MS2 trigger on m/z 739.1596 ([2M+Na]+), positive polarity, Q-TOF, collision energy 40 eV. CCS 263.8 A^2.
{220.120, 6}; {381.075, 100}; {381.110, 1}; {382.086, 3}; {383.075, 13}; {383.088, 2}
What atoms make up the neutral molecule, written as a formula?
C16H20Cl2N2O3
rdbe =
7
